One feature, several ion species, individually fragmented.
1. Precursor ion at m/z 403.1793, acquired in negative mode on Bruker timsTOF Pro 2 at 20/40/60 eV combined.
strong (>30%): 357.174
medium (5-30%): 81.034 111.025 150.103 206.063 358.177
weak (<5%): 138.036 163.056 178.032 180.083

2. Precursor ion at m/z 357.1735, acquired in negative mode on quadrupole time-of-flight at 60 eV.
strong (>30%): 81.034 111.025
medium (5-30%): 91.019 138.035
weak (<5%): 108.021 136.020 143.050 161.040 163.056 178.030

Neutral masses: 358.1811 from 403.1793 as [M+HCOO]-; 358.1808 from 357.1735 as [M-H]-.
Q: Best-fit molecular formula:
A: C19H23FN4O2
Q: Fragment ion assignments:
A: from the [M+HCOO]- precursor, 357.174 C19H22FN4O2-; 206.063 C11H9FNO2-; 150.103 C8H12N3-; 111.025 C6H4FO-; 81.034 C5H5O-
Q: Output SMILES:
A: CC(C1CC1)n1cc(NC(=O)NC2CCCOc3cc(F)ccc32)cn1
